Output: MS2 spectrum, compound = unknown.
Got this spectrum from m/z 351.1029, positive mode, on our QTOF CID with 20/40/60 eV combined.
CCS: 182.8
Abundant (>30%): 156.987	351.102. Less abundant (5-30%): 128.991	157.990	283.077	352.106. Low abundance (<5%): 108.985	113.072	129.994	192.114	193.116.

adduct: [M+H]+
neutral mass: 350.0946
precursor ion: C16H17ClFN4O2+
fragments: 283.077 C12H13ClFN4O+; 156.987 C7H3ClFO+; 128.991 C6H3ClF+
formula: C16H16ClFN4O2
rdbe: 10
groups: amide; aniline nitrogen; benzene ring; piperazine; aryl fluoride; aryl chloride
smiles: O=C(c1ccc(F)cc1Cl)N1CCN(c2nnc(C3CC3)o2)CC1
name: 1-(2-chloro-4-fluorobenzoyl)-4-(5-cyclopropyl-1,3,4-oxadiazol-2-yl)piperazine
